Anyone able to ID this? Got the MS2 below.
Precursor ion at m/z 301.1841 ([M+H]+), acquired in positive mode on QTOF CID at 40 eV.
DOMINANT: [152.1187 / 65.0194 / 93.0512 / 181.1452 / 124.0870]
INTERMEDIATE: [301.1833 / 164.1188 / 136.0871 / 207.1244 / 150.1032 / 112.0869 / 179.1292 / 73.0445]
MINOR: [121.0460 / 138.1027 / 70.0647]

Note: [M+H]+ assumed; M = 301.1841 - 1.0073 = 300.1768 Da.
Formula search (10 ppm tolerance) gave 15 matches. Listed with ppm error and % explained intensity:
C9H20N10O2 -0.8 ppm, 66%
C14H22F2N4O +2.2 ppm, 100%
C12H27F2N2O2P -3.3 ppm, 100%
C7H19F3N10 +7.3 ppm, 86%
Coverage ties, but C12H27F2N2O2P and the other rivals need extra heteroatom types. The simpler C14H22F2N4O is right (+2.2 ppm; RDBE 5).
My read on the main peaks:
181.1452 C9H17N4+, loss of C5H6F2O
164.1188 C9H14N3+, loss of C5H9F2NO
152.1187 C8H14N3+, loss of C6H9F2NO
124.0870 C6H10N3+, loss of C8H13F2NO
93.0512 C4H7F2+, loss of C10H16N4O
Explained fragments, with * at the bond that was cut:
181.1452 *N1CCCC(c2nncn2CC)C1
164.1188 *CCCC(C*)c1nncn1CC
93.0512 *C(C)(C)C(F)F
Output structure CCn1cnnc1C1CCCN(C(=O)C(C)(C)C(F)F)C1, formula C14H22F2N4O.
